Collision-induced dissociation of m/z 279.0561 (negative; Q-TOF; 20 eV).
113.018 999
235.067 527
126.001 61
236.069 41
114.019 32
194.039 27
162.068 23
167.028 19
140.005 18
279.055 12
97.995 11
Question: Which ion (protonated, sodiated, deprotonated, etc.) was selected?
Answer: [M-H]-
Question: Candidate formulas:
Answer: C12H18Cl2O3 (+0.3 ppm), C19H8N2O (-1.0 ppm), C11H12N4O3S (+1.3 ppm); 44 CHNOPSFCl formulas within 10 ppm
Question: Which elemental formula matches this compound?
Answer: C11H12N4O3S
Question: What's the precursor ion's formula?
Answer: C11H11N4O3S-
Question: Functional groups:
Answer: carboxylic acid; amide; pyrazole; thiazole
Question: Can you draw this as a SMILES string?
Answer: n1cccn1C(C)C(=O)NCc1nc(C(=O)O)cs1
Question: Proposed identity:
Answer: 2-{[2-(1H-pyrazol-1-yl)propanamido]methyl}-1,3-thiazole-4-carboxylic acid
